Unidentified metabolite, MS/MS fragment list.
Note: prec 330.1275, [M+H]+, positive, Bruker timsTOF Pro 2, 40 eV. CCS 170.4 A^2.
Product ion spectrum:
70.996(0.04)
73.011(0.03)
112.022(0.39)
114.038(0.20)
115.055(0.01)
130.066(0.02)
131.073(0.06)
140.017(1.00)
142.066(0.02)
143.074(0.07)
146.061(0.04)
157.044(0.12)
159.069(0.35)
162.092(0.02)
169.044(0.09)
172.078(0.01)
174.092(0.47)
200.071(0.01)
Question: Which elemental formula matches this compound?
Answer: C17H19N3O2S
Question: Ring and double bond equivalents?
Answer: 10
Question: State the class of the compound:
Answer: Indoles and derivatives
Question: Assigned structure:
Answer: COc1ccc2[nH]cc(CCNC(=O)c3sc(C)nc3C)c2c1
